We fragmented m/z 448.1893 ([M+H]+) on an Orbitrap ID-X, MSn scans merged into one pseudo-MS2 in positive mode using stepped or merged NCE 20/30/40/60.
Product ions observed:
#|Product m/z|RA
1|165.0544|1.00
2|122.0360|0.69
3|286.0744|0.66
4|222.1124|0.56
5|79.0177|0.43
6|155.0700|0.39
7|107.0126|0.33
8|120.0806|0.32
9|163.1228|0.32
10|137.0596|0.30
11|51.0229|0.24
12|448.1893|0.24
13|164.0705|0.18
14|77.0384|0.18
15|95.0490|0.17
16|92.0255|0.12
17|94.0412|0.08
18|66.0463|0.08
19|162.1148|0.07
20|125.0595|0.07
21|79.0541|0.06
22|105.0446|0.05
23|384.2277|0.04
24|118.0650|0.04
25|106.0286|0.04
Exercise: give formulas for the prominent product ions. 286.0744 C12H16NO5S+; 222.1124 C12H16NO3+; 165.0544 C9H9O3+; 163.1228 C10H15N2+; 137.0596 C8H9O2+; 122.0360 C7H6O2+; 120.0806 C8H10N+; 51.0229 C4H3+
Formula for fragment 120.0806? C8H10N+
What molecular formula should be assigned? C22H29N3O5S
Calc. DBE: 10
2D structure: COc1cc(OC)cc(C(=O)NCCCS(=O)(=O)N2CCN(c3ccccc3)CC2)c1
